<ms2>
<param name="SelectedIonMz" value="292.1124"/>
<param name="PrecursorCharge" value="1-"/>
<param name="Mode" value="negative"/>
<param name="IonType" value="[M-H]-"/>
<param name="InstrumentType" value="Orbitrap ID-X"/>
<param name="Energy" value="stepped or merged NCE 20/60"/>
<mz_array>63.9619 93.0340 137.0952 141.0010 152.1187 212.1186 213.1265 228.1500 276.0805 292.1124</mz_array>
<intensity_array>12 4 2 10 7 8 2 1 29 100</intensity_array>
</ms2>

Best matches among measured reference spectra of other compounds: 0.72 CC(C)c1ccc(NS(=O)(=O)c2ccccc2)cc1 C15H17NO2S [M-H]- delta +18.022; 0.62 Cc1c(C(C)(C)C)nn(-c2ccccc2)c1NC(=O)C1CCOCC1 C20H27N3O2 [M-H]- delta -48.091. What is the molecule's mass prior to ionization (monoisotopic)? 293.1198. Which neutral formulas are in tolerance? C14H19N3O2S (-0.4 ppm), C12H21FNO4P (+1.5 ppm), C14H16F5N (-2.1 ppm), C22H15N (-2.6 ppm), C9H19F4N3OS (+4.0 ppm); 12 CHNOPSFCl formulas within 5 ppm. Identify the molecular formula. C14H19N3O2S. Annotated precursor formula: C14H18N3O2S-. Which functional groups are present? sulfonamide, benzene ring, pyrazole. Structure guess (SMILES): Cn1nc(C(C)(C)C)cc1NS(=O)(=O)c1ccccc1.
